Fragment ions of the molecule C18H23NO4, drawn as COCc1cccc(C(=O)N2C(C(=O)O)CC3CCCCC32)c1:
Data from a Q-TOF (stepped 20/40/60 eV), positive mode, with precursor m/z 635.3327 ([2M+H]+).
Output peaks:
(119.050,26) "C8H7O+"|(124.113,114) "C8H14N+"|(149.060,682) "C9H9O2+"|(272.165,82) "C17H22NO2+"|(286.144,39) "C17H20NO3+"|(318.171,1000) "C18H24NO4+"
